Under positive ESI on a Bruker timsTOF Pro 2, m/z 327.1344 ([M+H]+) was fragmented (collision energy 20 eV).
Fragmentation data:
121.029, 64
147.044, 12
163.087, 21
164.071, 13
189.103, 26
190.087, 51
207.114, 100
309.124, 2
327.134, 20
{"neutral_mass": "326.1267", "precursor_ion": "C18H19N2O4+", "fragments": "207.114 C11H15N2O2+; 190.087 C11H12NO2+; 121.029 C7H5O2+", "formula": "C18H18N2O4", "rdbe": "11", "groups": "amide; phenol; benzene ring", "smiles": "O=C(NCCNC(=O)c1ccc2c(c1)COC2)c1ccc(O)cc1", "name": "N-{2-[(1,3-dihydro-2-benzofuran-5-yl)formamido]ethyl}-4-hydroxybenzamide"}
